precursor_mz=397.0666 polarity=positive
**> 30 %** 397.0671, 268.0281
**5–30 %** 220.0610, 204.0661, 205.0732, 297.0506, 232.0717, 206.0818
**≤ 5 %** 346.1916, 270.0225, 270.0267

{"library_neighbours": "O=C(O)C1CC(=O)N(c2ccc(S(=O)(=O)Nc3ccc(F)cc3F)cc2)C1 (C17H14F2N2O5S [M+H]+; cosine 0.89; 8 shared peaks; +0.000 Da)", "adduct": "[M+H]+", "candidate_formulas": "C17H14F2N2O5S (+0.4 ppm), C9H19ClF2N6O3S2 (-5.9 ppm), C22H14ClFO4 (+7.2 ppm); 234 CHNOPSFCl formulas within 10 ppm", "formula": "C17H14F2N2O5S", "fragments": "268.0281 C11H10NO5S+", "groups": "carboxylic acid; lactam; aniline nitrogen; sulfonamide; benzene ring; aryl fluoride", "name": "1-{4-[(2,6-difluorophenyl)sulfamoyl]phenyl}-5-oxopyrrolidine-3-carboxylic acid", "smiles": "c1cc(N2CC(C(=O)O)CC2=O)ccc1S(=O)(=O)Nc1c(F)cccc1F", "instrument": "Bruker timsTOF Pro 2", "collision_energy": "20 eV", "ccs": "191.7"}
